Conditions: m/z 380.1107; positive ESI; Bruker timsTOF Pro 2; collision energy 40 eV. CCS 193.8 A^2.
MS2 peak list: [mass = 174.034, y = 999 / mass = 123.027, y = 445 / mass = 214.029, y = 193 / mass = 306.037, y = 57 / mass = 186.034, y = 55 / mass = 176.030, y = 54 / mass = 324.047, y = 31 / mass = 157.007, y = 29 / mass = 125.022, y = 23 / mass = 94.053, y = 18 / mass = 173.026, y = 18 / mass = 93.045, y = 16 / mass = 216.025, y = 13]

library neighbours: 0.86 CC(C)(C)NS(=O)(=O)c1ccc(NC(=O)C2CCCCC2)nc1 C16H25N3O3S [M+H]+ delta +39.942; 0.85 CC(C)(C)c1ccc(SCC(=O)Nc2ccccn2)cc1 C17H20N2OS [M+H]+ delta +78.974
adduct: [M+H]+
neutral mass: 379.1024
formula: C17H21N3O3S2
neutral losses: C4H8 (butene) to 324.047
smiles: S(=O)(=O)(NC(C)(C)C)c1ccc(NC(=O)CSc2ccccc2)nc1
